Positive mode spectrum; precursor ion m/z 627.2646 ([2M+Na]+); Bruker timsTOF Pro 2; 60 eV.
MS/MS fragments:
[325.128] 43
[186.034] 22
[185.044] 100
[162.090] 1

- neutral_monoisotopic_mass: 302.1379
- Identify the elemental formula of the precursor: C30H36N8NaO6+
- Assign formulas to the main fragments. 325.128 C15H18N4NaO3+
- What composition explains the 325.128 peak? C15H18N4NaO3+
- Which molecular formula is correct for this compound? C15H18N4O3
- Ring/double-bond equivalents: 9
- Substructure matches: carboxylic acid; amide; pyrazole; pyrimidine
- Suggested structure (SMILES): CC1(NC(=O)c2cnn3cccnc23)CCCCC1C(=O)O
